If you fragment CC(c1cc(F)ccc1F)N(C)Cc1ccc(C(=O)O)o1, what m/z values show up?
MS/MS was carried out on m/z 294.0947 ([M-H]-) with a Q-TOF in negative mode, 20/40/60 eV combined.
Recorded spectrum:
93.014 16
113.020 22
136.077 10
141.052 32
161.075 4
200.051 4
210.072 10
215.075 3
230.099 32
250.104 100
294.094 3
Ion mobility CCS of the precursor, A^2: 194.4
